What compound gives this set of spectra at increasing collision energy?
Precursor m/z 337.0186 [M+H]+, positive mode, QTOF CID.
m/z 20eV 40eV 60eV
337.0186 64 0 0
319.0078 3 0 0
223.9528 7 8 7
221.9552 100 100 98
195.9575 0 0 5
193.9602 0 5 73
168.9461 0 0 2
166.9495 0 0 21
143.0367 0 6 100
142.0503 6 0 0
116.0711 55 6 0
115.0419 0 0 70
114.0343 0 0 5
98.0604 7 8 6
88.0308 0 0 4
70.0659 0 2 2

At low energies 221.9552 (C9H5BrNO+) dominates the spectrum; 143.0367 (C9H5NO+) does so at high energies.
{"formula": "C14H13BrN2O3", "smiles": "O=C(O)C1CCN(C(=O)c2c[nH]c3ccc(Br)cc23)C1"}
